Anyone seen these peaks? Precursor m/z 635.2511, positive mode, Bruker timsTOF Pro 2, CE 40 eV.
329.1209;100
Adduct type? [2M+Na]+. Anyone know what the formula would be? C12H17F3N4O2.
